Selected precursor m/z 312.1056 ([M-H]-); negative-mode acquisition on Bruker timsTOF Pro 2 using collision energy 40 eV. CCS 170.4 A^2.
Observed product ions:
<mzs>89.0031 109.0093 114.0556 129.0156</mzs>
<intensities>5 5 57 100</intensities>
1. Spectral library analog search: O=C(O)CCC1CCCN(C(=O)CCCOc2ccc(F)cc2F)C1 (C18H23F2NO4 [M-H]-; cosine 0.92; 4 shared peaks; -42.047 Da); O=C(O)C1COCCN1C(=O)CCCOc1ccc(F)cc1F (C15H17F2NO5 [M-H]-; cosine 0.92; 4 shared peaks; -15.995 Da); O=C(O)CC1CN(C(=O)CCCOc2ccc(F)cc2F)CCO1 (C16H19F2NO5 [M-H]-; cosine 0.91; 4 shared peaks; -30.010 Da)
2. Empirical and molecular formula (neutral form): C15H17F2NO4
3. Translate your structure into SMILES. c1(F)ccc(OCCCC(=O)N2CCCC2C(=O)O)c(F)c1
